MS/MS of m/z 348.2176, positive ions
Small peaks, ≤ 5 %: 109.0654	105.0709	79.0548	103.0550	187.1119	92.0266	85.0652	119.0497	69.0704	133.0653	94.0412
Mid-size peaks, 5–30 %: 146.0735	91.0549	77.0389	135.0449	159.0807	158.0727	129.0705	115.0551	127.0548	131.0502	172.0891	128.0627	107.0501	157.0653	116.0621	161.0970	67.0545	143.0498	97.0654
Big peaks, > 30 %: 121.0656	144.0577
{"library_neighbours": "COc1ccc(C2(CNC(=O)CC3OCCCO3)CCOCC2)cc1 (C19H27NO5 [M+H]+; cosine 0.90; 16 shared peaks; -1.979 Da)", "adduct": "[M+H]+", "formula": "C20H29NO4", "fragments": "159.0807 C11H11O+, 158.0727 C11H10O+, 146.0735 C10H10O+, 144.0577 C10H8O+, 135.0449 C8H7O2+, 121.0656 C8H9O+, 91.0549 C7H7+, 77.0389 C6H5+", "diagnostic_ions": "77.0389 = phenyl", "smiles": "COc1ccc(C2(CNC(=O)CC3(OC)CCC3)CCOCC2)cc1", "instrument": "Bruker timsTOF Pro 2", "collision_energy": "60 eV", "ccs": "187.0"}
